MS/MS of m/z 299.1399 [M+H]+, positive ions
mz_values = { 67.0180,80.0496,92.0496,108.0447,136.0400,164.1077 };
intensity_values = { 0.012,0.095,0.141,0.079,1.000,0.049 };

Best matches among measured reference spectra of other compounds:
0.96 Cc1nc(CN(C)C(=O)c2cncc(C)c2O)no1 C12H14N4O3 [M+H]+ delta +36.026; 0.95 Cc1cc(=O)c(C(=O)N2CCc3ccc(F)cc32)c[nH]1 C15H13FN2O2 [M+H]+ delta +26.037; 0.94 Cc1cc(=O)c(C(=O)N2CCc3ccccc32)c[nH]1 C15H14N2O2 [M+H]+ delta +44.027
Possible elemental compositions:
C11H24Cl2N4O (-0.3 ppm), C17H18N2O3 (+3.0 ppm), C17H18F4 (-6.2 ppm); 32 CHNOPSFCl formulas within 10 ppm
Provide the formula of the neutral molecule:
C17H18N2O3
Determine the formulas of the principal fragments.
164.1077 C10H14NO+, 136.0400 C7H6NO2+, 108.0447 C6H6NO+, 92.0496 C6H6N+, 80.0496 C5H6N+
Report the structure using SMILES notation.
Cc1ccc2c(c1)N(C(=O)c1c[nH]c(C)cc1=O)CC(C)O2
Instrument:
Bruker timsTOF Pro 2
CE:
40 eV
CCS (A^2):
167.6
